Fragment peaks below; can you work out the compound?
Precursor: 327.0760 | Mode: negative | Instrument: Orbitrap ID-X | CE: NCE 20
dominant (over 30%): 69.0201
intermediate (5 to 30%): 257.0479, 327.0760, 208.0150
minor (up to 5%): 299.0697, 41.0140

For [M-H]- the neutral molecule weighs 327.0760 + 1.0073 = 328.0833.
Mass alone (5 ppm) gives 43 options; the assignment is C15H13ClN6O, error -2.0 ppm, RDBE 12.
The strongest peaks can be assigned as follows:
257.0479 C14H10ClN2O-, loss of CH2N4
69.0201 CHN4-, loss of C14H11ClN2O
Fragments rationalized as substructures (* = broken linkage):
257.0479 *C(Cc1ccccc1)C(=O)Nc1ccc(Cl)cn1
69.0201 *n1cnnn1
Candidate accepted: C(Cc1ccccc1)(C(=O)Nc1ccc(Cl)cn1)n1cnnn1, C15H13ClN6O.
